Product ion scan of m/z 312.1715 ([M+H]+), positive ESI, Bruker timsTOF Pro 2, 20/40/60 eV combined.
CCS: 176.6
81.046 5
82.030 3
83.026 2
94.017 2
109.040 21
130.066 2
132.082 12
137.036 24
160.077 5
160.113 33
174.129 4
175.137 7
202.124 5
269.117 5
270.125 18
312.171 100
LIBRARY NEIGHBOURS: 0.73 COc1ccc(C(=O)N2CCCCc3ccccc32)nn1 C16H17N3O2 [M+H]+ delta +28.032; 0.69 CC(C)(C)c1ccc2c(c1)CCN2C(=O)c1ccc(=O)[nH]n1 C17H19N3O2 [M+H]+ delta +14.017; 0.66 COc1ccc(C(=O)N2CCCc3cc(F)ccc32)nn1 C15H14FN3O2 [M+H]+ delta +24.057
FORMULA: C18H21N3O2
SMILES: COc1ccc(C(=O)N2CCCc3cc(C(C)C)ccc32)nn1
NAME: 1-(6-methoxypyridazine-3-carbonyl)-6-(propan-2-yl)-1,2,3,4-tetrahydroquinoline
